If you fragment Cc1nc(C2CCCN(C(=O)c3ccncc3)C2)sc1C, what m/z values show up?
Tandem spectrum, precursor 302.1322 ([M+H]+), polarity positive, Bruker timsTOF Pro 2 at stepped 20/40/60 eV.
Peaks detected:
strong (>30%): 180.0847 [C10H14NS+] 302.1333 [C16H20N3OS+]
medium (5-30%): 78.0346 [C5H4N+] 106.0295 [C6H4NO+] 164.0535 [C9H10NS+] 165.0611 [C9H11NS+]
weak (<5%): 126.0379 [C6H8NS+] 127.0454 [C6H9NS+] 140.0535 [C7H10NS+] 151.0457 [C8H9NS+] 152.0528 [C8H10NS+] 167.0752 [C9H13NS+] 178.0689 [C10H12NS+]
